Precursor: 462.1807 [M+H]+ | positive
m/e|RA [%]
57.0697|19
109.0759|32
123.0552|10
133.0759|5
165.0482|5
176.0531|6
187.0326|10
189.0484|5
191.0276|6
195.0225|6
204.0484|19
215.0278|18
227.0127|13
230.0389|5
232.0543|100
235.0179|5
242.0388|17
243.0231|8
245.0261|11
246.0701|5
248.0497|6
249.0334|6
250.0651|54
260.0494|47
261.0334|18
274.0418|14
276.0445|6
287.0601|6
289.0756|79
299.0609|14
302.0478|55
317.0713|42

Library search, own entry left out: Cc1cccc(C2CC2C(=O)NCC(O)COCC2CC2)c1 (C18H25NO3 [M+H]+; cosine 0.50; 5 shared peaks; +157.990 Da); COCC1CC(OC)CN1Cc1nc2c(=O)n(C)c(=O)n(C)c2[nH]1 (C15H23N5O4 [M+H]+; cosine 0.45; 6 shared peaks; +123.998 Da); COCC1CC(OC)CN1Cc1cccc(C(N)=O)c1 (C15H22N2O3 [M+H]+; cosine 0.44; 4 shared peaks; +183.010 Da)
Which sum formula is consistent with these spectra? C21H27N5O5S
Proposed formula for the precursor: C21H28N5O5S+
Main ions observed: 317.0713 C14H13N4O3S+; 289.0756 C13H13N4O2S+; 232.0543 C11H10N3OS+
Determine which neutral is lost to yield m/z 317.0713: C7H15NO2
Substructure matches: amide, alcohol, thiophene, pyrazole, pyrimidine
Which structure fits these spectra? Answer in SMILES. Cc1n[nH]c(C)c1Cc1sc2c(c1C(=O)N1CC(O)CO1)c(=O)n(C)c(=O)n2CC(C)C
Which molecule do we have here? AR-C155858
Which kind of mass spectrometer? Orbitrap ID-X
Collision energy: NCE 60
